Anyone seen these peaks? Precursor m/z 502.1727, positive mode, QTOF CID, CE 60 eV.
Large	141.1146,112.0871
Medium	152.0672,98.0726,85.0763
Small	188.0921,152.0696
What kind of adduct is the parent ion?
[M+Na]+
How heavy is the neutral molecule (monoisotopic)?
479.1832
MolecularFormula:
C24H25F4N3O3
Moieties:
amide, benzene ring, pyridine, piperidine, trifluoromethyl, aryl fluoride
Propose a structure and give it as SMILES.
O=C(c1ccc(Oc2ccccc2F)nc1)N1CCC(C2CCCN(C(=O)C(F)(F)F)C2)CC1
Compound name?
2,2,2-trifluoro-1-{1'-[6-(2-fluorophenoxy)pyridine-3-carbonyl]-[3,4'-bipiperidin]-1-yl}ethan-1-one
